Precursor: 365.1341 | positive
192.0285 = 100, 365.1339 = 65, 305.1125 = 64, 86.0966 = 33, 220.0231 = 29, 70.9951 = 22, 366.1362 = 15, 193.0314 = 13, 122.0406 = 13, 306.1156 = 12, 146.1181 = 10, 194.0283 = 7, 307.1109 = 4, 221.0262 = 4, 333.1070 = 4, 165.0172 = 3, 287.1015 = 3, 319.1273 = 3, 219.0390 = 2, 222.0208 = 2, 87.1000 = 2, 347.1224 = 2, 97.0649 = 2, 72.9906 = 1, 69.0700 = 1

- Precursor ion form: [M+H]+
- Neutral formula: C18H21FN2O3S
- Characteristic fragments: 86.0966 = leucine/isoleucine immonium
- Output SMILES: COC(=O)C(CC(C)C)NC(=O)Cc1csc(-c2ccc(F)cc2)n1
- What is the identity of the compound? methyl 2-{2-[2-(4-fluorophenyl)-1,3-thiazol-4-yl]acetamido}-4-methylpentanoate
- Instrument: Bruker timsTOF Pro 2
- Which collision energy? stepped 20/40/60 eV
- Collision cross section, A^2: 190.3
